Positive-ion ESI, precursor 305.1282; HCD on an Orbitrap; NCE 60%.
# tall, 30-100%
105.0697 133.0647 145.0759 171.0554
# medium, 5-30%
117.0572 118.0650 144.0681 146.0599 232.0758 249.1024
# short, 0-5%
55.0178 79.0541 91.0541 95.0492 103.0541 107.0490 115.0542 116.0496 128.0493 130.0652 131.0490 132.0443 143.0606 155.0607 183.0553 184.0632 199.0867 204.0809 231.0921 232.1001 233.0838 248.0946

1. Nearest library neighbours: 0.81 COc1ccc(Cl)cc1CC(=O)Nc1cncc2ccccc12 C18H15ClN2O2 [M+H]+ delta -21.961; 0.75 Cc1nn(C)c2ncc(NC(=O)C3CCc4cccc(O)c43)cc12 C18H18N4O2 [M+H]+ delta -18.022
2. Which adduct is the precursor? [M+H]+
3. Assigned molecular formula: C19H16N2O2
4. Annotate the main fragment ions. 171.0554 C10H7N2O+; 145.0759 C9H9N2+; 144.0681 C9H8N2+; 133.0647 C9H9O+; 105.0697 C8H9+
5. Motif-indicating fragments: 91.0541 = benzyl/tropylium
6. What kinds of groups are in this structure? amide, benzene ring, pyridine
7. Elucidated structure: O=C(Nc1cnc2ccccc2c1)C1CCOc2ccccc21
